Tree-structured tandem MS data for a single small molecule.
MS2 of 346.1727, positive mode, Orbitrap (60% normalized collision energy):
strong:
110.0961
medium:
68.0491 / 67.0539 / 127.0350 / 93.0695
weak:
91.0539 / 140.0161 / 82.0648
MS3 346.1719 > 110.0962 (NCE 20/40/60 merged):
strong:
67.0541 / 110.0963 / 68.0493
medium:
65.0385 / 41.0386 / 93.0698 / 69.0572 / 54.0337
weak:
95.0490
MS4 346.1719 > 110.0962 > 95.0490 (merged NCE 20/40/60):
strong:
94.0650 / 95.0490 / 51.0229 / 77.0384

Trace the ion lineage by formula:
C19H22F2N3O+ -(C12H10F2N2O)-> C7H12N+
adduct	[M+H]+
formula	C19H21F2N3O
smiles	Cc1cnn(C2CC3CCC(C2)N3C(=O)Cc2ccc(F)cc2F)c1
